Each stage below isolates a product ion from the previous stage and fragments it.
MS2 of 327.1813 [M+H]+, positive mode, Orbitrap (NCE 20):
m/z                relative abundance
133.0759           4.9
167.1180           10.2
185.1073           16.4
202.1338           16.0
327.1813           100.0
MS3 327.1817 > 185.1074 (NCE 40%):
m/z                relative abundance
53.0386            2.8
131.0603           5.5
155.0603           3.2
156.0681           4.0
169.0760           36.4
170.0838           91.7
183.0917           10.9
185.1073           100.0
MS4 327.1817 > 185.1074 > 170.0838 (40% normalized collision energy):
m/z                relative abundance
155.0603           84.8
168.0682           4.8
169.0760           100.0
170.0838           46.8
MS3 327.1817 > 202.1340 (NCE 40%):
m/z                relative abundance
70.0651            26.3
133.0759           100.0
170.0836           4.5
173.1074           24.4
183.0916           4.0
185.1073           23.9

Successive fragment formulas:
C18H23N4O2+ -(C6H10N2O2)-> C12H13N2+ -(CH3)-> C11H10N2+
C18H23N4O2+ -(C6H7NO2)-> C12H16N3+
FORMULA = C18H22N4O2
SMILES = Cn1c(C2CCCN2C(=O)C2CCCC(=O)N2)nc2ccccc21
